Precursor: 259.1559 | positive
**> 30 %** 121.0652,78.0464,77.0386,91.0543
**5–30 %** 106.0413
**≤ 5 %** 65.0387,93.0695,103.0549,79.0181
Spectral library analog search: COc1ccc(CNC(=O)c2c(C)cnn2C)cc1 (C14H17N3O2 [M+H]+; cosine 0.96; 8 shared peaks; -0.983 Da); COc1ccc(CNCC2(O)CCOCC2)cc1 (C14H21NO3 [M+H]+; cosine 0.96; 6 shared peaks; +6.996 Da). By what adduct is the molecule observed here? [M+H]+. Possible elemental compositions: C6H20ClFN8 (+1.1 ppm), C14H18N4O (+2.2 ppm), C14H26S2 (+4.0 ppm), C13H23ClN2O (-4.9 ppm); 10 CHNOPSFCl formulas within 10 ppm. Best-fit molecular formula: C14H18N4O. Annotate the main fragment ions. 121.0652 C8H9O+, 78.0464 C6H6+, 77.0386 C6H5+. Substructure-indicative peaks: 121.0652 = methoxybenzyl, 91.0543 = benzyl/tropylium, 77.0386 = phenyl. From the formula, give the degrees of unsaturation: 8. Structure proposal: COc1ccc(CNc2nnc(C3CC3)n2C)cc1. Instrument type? Bruker timsTOF Pro 2. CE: 60 eV. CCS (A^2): 162.4.
